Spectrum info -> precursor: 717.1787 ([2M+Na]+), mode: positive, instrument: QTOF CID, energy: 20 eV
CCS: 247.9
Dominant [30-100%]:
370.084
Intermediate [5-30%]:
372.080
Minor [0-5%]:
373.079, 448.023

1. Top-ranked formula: C16H17N3O4S
